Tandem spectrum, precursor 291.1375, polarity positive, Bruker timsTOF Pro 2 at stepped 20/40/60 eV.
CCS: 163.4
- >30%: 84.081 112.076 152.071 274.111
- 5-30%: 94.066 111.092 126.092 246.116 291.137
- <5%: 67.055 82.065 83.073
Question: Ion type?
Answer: [M+H]+
Question: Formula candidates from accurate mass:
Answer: C12H22N2O4S (+0.7 ppm), C12H19F5O2 (-1.0 ppm), C13H23FN2S2 (+5.4 ppm), C18H17F3 (+6.9 ppm), C10H19FN6OS (-7.9 ppm); 29 CHNOPSFCl formulas within 10 ppm
Question: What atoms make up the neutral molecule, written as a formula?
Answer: C12H22N2O4S
Question: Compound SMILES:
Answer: N1(C(=O)CS(=O)(=O)CC(C)C)CCCC(C(N)=O)C1
